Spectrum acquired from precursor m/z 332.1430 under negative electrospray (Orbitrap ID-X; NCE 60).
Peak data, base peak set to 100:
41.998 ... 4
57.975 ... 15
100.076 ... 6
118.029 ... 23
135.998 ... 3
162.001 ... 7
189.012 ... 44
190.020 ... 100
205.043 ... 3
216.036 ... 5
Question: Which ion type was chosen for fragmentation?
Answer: [M-H]-
Question: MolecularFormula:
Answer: C17H23N3O2S
Question: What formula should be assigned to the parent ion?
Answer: C17H22N3O2S-
Question: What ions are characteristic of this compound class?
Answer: 41.998 = cyanate
Question: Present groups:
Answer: amide, methoxy, thioether, benzene ring, imidazole
Question: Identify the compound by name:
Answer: N-(2-((5-(4-methoxyphenyl)-1H-imidazol-2-yl)thio)ethyl)pivalamide
Question: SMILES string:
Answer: COc1ccc(-c2cnc(SCCNC(=O)C(C)(C)C)[nH]2)cc1
